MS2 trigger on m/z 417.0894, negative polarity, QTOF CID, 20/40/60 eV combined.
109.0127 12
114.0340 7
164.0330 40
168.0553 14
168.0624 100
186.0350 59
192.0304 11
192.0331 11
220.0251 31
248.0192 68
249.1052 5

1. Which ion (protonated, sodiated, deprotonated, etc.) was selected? [M-H]-
2. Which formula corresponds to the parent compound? C21H17F3N2O2S
3. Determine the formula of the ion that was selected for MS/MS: C21H16F3N2O2S-
4. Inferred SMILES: Cc1sc(=O)n(CC(=O)N2CCCc3c(F)cc(F)cc32)c1-c1ccc(F)cc1
